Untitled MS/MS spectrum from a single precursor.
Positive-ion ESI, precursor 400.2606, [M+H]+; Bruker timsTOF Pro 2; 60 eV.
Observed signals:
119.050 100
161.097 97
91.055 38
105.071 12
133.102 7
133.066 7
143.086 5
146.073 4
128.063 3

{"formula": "C23H33N3O3", "groups": "amide; tertiary amine; benzene ring; piperidine", "smiles": "CC1(C)Cc2cccc(CN3CCC(C(=O)N4CCC(C(N)=O)CC4)CC3)c2O1"}
